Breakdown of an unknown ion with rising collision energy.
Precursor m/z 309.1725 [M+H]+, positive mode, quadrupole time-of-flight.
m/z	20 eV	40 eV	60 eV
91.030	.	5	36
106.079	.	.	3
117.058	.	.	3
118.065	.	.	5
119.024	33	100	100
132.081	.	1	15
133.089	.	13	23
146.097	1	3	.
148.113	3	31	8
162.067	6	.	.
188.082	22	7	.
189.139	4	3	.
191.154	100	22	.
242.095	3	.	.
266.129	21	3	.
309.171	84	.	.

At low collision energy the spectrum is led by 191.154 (C12H19N2+); at high energy, 119.024 (C6H3N2O+) takes over.
- Which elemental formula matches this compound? C18H20N4O
- Candidate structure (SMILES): O=C(c1c[nH]c(C#N)c1)N1CCN(c2cccc(C)c2C)CC1
